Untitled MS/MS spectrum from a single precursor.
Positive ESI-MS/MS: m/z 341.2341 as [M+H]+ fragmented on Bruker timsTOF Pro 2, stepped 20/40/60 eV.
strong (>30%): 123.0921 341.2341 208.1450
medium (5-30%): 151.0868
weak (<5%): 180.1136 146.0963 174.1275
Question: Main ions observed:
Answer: 208.1450 C11H18N3O+; 151.0868 C8H11N2O+; 123.0921 C7H11N2+
Question: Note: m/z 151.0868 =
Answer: C8H11N2O+
Question: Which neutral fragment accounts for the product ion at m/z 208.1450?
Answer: C9H11N
Question: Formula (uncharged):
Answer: C20H28N4O
Question: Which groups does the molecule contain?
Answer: amide; tertiary amine; benzene ring; pyrazole
Question: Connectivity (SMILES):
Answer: Cc1nn(C)c(C)c1CC(=O)NCCCN1CCc2ccccc2C1
